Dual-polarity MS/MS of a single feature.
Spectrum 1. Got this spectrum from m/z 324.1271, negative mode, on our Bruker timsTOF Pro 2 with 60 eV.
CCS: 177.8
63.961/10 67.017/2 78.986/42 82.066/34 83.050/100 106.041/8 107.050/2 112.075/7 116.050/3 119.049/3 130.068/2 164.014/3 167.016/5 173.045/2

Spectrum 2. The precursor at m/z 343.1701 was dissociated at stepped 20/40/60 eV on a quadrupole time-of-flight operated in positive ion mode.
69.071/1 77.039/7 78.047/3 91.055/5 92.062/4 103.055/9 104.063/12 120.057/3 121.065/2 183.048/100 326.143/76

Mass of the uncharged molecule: 325.1344 from 324.1271 as [M-H]-; 325.1363 from 343.1701 as [M+NH4]+.
{"formula": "C16H23NO4S", "fragments": "from the [M-H]- precursor, 106.041 C7H6O-; 83.050 C5H7O-; 82.066 C5H8N-; 78.986 CH3O2S-; 63.961 O2S-", "smiles": "Cc1ccc(CNC(=O)C2(C(C)C)COC2)cc1S(C)(=O)=O"}
